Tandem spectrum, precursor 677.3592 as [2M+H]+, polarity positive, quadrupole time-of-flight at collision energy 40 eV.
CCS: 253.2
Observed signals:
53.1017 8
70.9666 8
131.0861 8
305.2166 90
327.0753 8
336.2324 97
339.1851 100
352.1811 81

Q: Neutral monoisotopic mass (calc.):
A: 338.1776
Q: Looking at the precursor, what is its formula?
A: C32H53N8O4S2+
Q: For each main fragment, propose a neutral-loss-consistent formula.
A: 339.1851 C16H27N4O2S+
Q: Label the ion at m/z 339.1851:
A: C16H27N4O2S+
Q: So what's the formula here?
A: C16H26N4O2S
Q: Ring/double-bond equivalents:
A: 6
Q: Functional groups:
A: primary amine, sulfonamide, pyrrolidine, imidazole
Q: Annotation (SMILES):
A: CCc1nc(S(=O)(=O)N2CCC3CCC32CN)cn1CC1CC1
